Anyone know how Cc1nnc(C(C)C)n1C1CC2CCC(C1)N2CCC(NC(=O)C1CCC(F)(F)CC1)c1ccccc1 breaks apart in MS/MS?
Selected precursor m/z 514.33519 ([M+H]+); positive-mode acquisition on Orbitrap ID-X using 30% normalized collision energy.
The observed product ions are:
> 30 %: 280.15094, 389.23996
5–30 %: 124.11188
≤ 5 %: 117.06991
